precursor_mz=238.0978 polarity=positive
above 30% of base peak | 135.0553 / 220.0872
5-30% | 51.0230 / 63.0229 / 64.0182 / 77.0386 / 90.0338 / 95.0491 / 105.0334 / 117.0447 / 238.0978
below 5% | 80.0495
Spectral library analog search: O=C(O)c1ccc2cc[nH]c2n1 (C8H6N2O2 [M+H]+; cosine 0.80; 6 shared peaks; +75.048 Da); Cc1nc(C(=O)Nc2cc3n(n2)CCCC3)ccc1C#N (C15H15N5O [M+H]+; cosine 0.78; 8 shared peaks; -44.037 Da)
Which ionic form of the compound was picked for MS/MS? [M+H]+
Uncharged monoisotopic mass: 237.0902
Formula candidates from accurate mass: C6H13ClFN7 (+0.1 ppm), C14H11N3O (+1.3 ppm), C11H12FN3O2 (-3.5 ppm); 4 CHNOPSFCl formulas within 5 ppm
Formula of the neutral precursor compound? C14H11N3O
What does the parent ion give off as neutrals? H2O (water) to 220.0872
What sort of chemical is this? Pyrrolopyridines
Substructures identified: amide; benzene ring; pyridine
Q: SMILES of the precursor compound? O=C(Nc1cc2cc[nH]c2cn1)c1ccccc1
Compound: OAC1
Instrument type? Orbitrap ID-X, MSn scans merged into one pseudo-MS2
Energy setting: NCE 20/30/40/60 merged
